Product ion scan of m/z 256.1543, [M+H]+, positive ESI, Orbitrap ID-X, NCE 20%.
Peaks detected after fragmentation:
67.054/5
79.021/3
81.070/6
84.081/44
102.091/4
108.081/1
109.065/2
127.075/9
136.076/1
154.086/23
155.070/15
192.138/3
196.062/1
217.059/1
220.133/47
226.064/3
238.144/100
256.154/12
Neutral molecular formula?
C13H21NO4
What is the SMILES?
O=C(O)C1CCCC(C(=O)NCC2(CO)CC2)C1
